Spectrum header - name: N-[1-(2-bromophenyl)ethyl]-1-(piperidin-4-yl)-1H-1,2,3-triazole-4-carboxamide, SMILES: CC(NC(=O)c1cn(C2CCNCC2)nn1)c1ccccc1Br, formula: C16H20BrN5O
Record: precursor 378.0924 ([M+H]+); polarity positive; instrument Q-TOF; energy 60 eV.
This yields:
78.0466,0.05
82.0655,0.19
84.0817,1.00
85.0893,0.06
102.0474,0.12
103.0550,0.31
104.0629,1.00
119.0716,0.05
122.0629,0.06
123.0912,0.10
127.0545,0.06
130.0661,0.06
139.1099,0.06
173.0714,0.09
182.9797,0.24
184.0773,0.06
